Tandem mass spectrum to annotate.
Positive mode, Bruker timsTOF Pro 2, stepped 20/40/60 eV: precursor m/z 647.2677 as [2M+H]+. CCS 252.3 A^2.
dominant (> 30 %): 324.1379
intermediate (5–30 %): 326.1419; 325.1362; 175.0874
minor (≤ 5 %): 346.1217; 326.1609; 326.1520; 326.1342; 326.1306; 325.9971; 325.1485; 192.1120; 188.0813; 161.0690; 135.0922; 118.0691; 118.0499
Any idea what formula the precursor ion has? C30H43N6O6S2+. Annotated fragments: 324.1379 C15H22N3O3S+, 175.0874 C10H11N2O+. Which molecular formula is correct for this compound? C15H21N3O3S. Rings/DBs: 7. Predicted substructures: lactam, sulfonamide, pyridine. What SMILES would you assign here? CN1C(=O)CC(NS(=O)(=O)CCC2CC2)C1c1cccnc1.
